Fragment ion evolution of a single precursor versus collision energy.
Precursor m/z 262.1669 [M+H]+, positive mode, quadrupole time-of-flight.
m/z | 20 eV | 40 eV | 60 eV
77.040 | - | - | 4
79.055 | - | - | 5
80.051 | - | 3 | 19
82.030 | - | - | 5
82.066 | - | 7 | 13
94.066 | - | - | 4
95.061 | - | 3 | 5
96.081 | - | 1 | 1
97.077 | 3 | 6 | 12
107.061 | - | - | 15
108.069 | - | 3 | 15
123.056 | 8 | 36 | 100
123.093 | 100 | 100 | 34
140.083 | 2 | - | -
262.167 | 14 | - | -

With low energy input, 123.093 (C7H11N2+) is the prominent product ion; with high energy input, 123.056 (C6H7N2O+) is.
{"formula": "C13H19N5O", "smiles": "Cc1c(C(=O)NC(C)c2cnn(C)c2C)cnn1C"}
